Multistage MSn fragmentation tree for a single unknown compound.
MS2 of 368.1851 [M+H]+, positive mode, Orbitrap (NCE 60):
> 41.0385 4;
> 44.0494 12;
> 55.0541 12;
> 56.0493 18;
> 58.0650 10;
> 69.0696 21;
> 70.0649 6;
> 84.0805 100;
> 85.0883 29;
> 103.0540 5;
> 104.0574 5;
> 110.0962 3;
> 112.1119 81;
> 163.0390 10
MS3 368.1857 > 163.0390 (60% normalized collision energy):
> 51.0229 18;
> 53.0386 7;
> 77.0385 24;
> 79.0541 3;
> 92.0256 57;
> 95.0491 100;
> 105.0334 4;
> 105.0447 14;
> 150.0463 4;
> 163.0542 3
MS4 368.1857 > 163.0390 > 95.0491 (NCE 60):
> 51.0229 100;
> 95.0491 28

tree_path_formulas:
C22H26NO4+ -(C13H19NO)-> C9H7O3+ -(C3O2)-> C6H7O+
From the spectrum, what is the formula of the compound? C22H25NO4. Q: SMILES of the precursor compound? COC(=O)c1ccccc1C(=O)c1ccc(OCCN2CCCCC2)cc1. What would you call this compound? Pitofenone.
